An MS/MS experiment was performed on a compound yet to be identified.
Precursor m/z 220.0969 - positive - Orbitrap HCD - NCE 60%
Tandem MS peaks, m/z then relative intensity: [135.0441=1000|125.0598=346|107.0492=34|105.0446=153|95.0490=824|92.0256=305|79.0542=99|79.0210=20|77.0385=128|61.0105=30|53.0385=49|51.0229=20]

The [M+H]+ assignment implies a neutral mass of 220.0969 - 1.0073 = 219.0896 Da.
Entry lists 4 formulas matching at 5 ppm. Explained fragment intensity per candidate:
C12H13NO3 +0.4 ppm, 93%
C10H15F2NS +1.4 ppm, 11%
C7H14ClN5O +4.3 ppm, 66%
C9H14FNO4 -4.9 ppm, 44%
Best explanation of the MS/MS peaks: C12H13NO3 (+0.4 ppm, RDBE 7).
Here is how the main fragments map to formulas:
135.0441 C8H7O2+, loss of C4H7NO; methylenedioxybenzyl or methoxybenzoyl
95.0490 C6H7O+, loss of C6H7NO2
92.0256 C6H4O+, loss of C6H10NO2
79.0542 C6H7+, loss of C6H7NO3
77.0385 C6H5+, loss of C6H9NO3; phenyl
Candidate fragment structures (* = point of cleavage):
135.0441 *C(=O)c1ccc(OC)cc1
95.0490 *Oc1ccc(*)cc1
92.0256 *Oc1ccc(*)cc1
79.0542 *c1ccc(*)cc1
Any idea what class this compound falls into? Benzene and substituted derivatives / Benzoic acids and derivatives
Pretty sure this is aniracetam, C12H13NO3, SMILES COc1ccc(C(=O)N2CCCC2=O)cc1.
